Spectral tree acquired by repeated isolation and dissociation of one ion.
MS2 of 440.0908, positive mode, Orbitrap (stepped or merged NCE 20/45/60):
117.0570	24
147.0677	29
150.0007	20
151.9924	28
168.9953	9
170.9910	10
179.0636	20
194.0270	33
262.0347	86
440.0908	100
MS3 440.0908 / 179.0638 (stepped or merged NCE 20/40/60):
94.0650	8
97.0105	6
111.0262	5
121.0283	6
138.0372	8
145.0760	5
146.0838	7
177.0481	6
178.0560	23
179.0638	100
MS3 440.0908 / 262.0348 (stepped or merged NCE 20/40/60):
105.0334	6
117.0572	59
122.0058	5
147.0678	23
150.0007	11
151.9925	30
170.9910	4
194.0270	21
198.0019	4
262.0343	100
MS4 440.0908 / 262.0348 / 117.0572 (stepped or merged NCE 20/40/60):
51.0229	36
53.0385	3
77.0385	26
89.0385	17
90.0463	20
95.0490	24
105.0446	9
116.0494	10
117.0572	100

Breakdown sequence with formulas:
C19H20F2N3O3S2+, minus C10H9F2NO3S gives C9H11N2S+
C19H20F2N3O3S2+, minus C9H10N2S gives C10H10F2NO3S+, minus C2H3F2O3S gives C8H7N+
Note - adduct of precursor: [M+H]+
Give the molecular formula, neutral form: C19H19F2N3O3S2
2D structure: Cc1nn(CCNC(=O)c2ccccc2S(=O)(=O)C(F)F)c(C)c1-c1ccsc1
